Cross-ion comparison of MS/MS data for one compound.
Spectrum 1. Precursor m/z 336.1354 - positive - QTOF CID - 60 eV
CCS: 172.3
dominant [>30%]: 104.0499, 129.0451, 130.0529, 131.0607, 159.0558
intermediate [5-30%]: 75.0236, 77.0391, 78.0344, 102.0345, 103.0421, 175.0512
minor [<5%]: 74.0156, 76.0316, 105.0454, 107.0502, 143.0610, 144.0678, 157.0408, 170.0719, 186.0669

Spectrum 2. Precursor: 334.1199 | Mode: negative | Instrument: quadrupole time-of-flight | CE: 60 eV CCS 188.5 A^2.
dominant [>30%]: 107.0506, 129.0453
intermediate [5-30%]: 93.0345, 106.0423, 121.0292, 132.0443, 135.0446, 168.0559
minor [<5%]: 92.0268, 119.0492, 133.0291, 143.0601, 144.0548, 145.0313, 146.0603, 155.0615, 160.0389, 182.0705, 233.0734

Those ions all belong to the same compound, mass 335.1281 from 336.1354 as [M+H]+; 335.1272 from 334.1199 as [M-H]-.
Molecular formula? C19H17N3O3
Major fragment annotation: from the [M+H]+ precursor, 159.0558 C9H7N2O+, 131.0607 C8H7N2+, 130.0529 C8H6N2+, 129.0451 C8H5N2+, 104.0499 C7H6N+
Any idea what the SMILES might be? O=C(c1ccnc2ccncc12)N1CCOC(c2cccc(O)c2)C1
State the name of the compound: 3-[4-(1,6-naphthyridine-4-carbonyl)morpholin-2-yl]phenol
